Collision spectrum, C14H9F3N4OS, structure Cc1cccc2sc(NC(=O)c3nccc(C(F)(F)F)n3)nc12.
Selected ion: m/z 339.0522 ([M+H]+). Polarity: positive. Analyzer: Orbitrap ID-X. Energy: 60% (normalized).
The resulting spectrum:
191.027 → 999 C9H7N2OS+, 149.032 → 504 C5H4F3N2+, 165.027 → 402, 141.029 → 162, 164.016 → 134, 148.021 → 130 C8H6NS+, 99.035 → 93, 163.032 → 73 C8H7N2S+, 166.032 → 52, 104.049 → 47, 136.022 → 37 C7H6NS+, 121.011 → 32, 143.025 → 29, 138.037 → 22
